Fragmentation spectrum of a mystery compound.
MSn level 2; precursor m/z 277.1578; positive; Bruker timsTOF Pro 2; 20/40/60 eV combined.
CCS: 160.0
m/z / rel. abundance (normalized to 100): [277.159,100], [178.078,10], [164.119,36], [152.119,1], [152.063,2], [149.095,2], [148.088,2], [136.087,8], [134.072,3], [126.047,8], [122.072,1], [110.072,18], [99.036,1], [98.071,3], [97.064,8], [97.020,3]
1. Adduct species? [M+H]+
2. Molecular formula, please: C13H17FN6
3. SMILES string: n1cc(F)cnc1N1CCC(Cc2nncn2C)CC1
